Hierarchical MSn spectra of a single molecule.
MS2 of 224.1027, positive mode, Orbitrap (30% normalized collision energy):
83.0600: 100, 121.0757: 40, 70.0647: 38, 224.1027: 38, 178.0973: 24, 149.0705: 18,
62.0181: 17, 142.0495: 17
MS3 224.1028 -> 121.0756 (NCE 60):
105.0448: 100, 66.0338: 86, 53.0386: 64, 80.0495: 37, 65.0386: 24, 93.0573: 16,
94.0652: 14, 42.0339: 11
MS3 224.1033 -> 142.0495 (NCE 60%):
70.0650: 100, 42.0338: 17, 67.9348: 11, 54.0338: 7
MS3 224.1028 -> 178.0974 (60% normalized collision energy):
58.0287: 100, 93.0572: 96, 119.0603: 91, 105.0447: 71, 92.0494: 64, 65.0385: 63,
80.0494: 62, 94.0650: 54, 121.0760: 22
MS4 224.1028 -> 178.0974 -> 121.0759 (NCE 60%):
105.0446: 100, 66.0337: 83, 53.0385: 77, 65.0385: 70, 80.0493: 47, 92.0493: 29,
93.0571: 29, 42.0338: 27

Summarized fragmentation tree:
C10H14N3O3+ -(C3H5NO3)-> C7H9N2+
C10H14N3O3+ -(C4H6N2)-> C6H8NO3+
C10H14N3O3+ -(CH2O2)-> C9H12N3O+ -(C2H3NO)-> C7H9N2+
Question: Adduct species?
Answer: [M+H]+
Question: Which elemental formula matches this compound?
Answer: C10H13N3O3
Question: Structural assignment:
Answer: CN1C(=O)CC(C(=O)O)C1c1ccnn1C
